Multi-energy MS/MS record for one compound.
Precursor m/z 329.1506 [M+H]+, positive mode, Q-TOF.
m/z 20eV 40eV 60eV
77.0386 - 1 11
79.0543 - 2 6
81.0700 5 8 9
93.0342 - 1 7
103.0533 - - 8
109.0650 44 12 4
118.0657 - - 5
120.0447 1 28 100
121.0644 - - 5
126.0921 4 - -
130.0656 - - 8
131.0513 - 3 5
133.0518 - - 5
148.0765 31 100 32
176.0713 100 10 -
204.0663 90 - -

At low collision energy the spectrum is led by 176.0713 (C10H10NO2+); at high energy, 120.0447 (C7H6NO+) takes over.
- Top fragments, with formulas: 204.0663 C11H10NO3+; 176.0713 C10H10NO2+; 148.0765 C9H10NO+; 120.0447 C7H6NO+; 109.0650 C7H9O+; 77.0386 C6H5+
- Formula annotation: C18H20N2O4
- In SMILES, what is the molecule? CC(Cc1ccco1)NC(=O)CN1C(=O)C(C)Oc2ccccc21
